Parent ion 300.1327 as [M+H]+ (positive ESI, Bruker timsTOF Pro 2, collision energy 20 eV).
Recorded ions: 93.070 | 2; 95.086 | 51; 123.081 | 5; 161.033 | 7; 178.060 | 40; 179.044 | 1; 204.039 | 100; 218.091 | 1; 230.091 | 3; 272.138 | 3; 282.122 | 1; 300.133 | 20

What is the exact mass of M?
299.1245
Formula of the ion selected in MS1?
C14H17F3N3O+
Dominant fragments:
204.039 C7H5F3N3O+; 178.060 C6H7F3N3+; 95.086 C7H11+
What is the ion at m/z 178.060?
C6H7F3N3+
What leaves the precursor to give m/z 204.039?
C7H12
Which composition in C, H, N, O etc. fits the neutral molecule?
C14H16F3N3O
Calculate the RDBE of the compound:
7
Which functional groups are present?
amide, pyrimidine, trifluoromethyl
Deduced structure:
O=C(NCc1nccc(C(F)(F)F)n1)C(C1CC1)C1CC1
